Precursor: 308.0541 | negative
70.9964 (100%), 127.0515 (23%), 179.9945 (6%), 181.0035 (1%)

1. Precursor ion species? [M-H]-
2. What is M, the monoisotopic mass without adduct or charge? 309.0606
3. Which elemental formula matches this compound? C13H15N3O2S2
4. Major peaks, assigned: 179.9945 C8H6NS2-, 127.0515 C5H7N2O2-
5. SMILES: Cc1nc(-c2ccsc2)sc1C(=O)NC(C)(C)C(N)=O
6. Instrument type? Bruker timsTOF Pro 2
7. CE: 40 eV
8. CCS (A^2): 174.9
